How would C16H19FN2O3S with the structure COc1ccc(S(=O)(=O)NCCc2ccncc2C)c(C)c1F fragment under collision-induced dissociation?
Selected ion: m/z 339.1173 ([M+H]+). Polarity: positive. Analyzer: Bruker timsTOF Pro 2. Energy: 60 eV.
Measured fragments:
77.039|201
83.030|160
91.055|210
92.050|140
93.057|135
96.037|421
105.034|102
106.066|115
107.073|363
108.081|999
109.045|689
118.065|74
120.081|889
124.032|367
139.056|791
155.051|248
Collision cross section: 178.0
